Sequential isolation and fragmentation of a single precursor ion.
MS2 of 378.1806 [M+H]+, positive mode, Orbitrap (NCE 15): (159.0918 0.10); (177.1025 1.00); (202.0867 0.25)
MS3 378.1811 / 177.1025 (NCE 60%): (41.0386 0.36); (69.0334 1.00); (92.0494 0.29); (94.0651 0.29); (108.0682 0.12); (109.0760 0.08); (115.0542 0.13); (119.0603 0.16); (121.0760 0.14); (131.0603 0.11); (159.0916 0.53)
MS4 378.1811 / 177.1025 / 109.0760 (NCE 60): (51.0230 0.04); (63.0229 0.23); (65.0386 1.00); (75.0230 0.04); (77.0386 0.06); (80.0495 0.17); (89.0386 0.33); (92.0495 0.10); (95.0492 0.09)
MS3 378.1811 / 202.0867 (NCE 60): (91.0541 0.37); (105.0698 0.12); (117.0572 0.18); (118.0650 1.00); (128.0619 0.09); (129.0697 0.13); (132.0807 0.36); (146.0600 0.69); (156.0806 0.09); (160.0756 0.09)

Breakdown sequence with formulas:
C22H24N3O3+, minus C12H11NO2 gives C10H13N2O+
C22H24N3O3+, minus C10H12N2O gives C12H12NO2+
Formula: C22H23N3O3
Smiles: O=C1Cc2cc(CCCC(=O)Nc3ccccc3N3CCCC3=O)ccc2N1
